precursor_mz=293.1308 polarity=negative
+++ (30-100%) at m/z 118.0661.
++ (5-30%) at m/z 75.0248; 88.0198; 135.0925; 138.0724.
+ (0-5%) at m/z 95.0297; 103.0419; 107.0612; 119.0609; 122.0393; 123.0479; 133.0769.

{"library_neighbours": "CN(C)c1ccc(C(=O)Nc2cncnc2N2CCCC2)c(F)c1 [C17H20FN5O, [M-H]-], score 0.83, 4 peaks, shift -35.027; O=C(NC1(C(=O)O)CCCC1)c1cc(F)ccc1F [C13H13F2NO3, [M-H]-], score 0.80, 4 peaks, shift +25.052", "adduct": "[M-H]-", "formula": "C15H19FN2O3", "fragments": "138.0724 C8H9FN-, 135.0925 C8H11N2-, 118.0661 C8H8N-", "groups": "carboxylic acid; amide; aniline nitrogen; benzene ring; pyrrolidine; aryl fluoride", "smiles": "CC1CN(C(=O)c2ccc(N(C)C)cc2F)CC1C(=O)O", "instrument": "Bruker timsTOF Pro 2", "collision_energy": "60 eV", "ccs": "179.7"}
